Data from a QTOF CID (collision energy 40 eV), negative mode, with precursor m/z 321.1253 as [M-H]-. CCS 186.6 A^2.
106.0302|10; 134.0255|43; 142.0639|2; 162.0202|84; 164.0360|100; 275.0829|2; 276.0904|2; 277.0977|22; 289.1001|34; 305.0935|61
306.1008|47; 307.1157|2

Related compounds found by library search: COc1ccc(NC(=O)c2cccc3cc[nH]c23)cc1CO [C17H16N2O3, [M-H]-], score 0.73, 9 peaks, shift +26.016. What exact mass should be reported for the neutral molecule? 322.1317. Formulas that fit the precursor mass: C11H20ClFN6O2 (+1.7 ppm), C19H18N2O3 (+2.6 ppm), C12H23FN4OS2 (+8.8 ppm); 48 CHNOPSFCl formulas within 10 ppm. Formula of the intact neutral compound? C19H18N2O3. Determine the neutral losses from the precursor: CH3 (a methyl radical) to 306.1008. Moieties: amide; alcohol; methoxy; benzene ring; pyridine. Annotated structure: N(C(=O)c1ccc2nc(C)ccc2c1)c1ccc(OC)c(CO)c1. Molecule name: N-[3-(hydroxymethyl)-4-methoxyphenyl]-2-methylquinoline-6-carboxamide.
